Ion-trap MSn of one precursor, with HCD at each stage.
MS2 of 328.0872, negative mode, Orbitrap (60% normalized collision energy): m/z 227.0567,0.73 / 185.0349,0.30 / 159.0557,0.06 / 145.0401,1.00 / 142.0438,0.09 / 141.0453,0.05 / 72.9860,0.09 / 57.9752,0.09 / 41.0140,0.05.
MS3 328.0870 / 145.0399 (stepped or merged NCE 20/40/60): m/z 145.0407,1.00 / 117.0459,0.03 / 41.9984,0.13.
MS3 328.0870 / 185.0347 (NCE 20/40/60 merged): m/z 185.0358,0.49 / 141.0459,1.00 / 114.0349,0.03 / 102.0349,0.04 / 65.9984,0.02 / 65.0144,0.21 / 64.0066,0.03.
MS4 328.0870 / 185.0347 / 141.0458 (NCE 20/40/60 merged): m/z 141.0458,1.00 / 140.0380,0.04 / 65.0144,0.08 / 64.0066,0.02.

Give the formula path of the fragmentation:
C15H14N5O2S-, minus C7H9N3OS gives C8H5N2O-
C15H14N5O2S-, minus C5H9N3S gives C10H5N2O2-, minus CO2 gives C9H5N2-
PRECURSOR_TYPE: [M-H]-
Which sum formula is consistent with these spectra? C15H15N5O2S
Deduced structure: CCCc1nnc(NC(=O)Cn2cnc3ccccc3c2=O)s1
Proper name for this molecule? 2-(4-Oxo-4H-quinazolin-3-yl)-N-(5-propyl-[1,3,4]thiadiazol-2-yl)-acetamide
